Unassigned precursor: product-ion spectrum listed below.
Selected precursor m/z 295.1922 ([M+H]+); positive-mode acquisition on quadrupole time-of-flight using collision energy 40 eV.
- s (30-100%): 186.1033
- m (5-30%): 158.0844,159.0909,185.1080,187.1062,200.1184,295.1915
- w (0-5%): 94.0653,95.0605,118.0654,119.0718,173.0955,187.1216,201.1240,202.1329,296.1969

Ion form [M+H]+; neutral M computed as 295.1922 - 1.0073 = 294.1849.
10 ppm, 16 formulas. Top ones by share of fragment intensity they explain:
C18H22N4 +1.6 ppm, 88%
C8H20F2N10 +3.0 ppm, 88%
C10H26N6O2S +3.8 ppm, 78%
C13H28FN2O2P -7.9 ppm, 62%
Tied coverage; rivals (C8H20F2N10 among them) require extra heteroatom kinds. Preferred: C18H22N4, +1.6 ppm, RDBE 10.
Peak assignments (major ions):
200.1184 C12H14N3+, loss of C6H9N
187.1216 C12H15N2+, loss of C6H8N2
186.1033 C11H12N3+, loss of C7H11N
185.1080 C12H13N2+, loss of C6H10N2
158.0844 C10H10N2+, loss of C8H13N2
118.0654 C8H8N+, loss of C10H15N3
Fragment-to-structure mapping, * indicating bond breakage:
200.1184 *NC(C)c1ccc(-n2ccnc2C)cc1
187.1216 *C(C)c1ccc(-n2ccnc2C)cc1
185.1080 *C(C)c1ccc(-n2ccnc2C)cc1
158.0844 *c1ccc(-n2ccnc2C)cc1
The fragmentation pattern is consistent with Cc1nccn1-c1ccc(C(C)NCc2cccn2C)cc1, formula C18H22N4.
Isomeric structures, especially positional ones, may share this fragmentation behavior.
